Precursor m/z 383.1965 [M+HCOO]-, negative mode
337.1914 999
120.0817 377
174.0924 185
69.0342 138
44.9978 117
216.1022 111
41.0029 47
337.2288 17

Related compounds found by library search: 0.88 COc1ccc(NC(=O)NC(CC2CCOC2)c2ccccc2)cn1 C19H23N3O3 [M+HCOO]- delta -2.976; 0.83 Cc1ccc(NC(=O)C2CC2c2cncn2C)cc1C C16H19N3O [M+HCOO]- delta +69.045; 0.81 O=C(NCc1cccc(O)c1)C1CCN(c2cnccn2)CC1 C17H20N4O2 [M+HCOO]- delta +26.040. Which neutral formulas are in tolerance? C16H26F4N2O (+0.5 ppm), C16H27ClN6 (-0.8 ppm), C14H31FN4S2 (+2.6 ppm), C15H31ClN2O4 (+3.1 ppm), C21H26N2O2 (-3.3 ppm); 14 CHNOPSFCl formulas within 5 ppm. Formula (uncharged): C21H26N2O2. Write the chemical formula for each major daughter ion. 337.1914 C21H25N2O2-, 216.1022 C13H14NO2-, 174.0924 C11H12NO-, 120.0817 C8H10N-, 69.0342 C4H5O-, 41.0029 C2HO-. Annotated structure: Cc1ccc(NC(=O)CCCC(=O)Nc2ccc(C)c(C)c2)cc1C. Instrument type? Orbitrap ID-X. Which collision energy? stepped or merged NCE 15/20/60.
